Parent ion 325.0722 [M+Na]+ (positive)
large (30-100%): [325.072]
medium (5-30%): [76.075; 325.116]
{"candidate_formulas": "C14H14N4O2S (-2.5 ppm), C11H20F2O3S2 (+2.6 ppm), C22H10N2 (-4.7 ppm), C8H19ClN4O4S (+4.7 ppm); 24 CHNOPSFCl formulas within 5 ppm", "formula": "C14H14N4O2S", "smiles": "CCCCSc1nc(=O)c2nc3ccccc3c(=O)n2[nH]1", "instrument": "Orbitrap ID-X", "collision_energy": "NCE 20/30/60 merged"}
